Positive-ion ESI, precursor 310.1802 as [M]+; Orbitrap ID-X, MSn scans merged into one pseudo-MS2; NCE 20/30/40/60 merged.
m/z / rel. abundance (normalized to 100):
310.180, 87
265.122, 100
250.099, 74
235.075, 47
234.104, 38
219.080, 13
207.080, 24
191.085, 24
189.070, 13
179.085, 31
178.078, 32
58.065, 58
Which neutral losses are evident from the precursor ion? C2H7N (dimethylamine or ethylamine) to 265.122
Which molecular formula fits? C20H24NO2+
Canonical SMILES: c1(OC)cc2c3c(c1OC)-c1ccccc1CC3[N+](C)(C)CC2
Which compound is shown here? N-Methylnuciferine
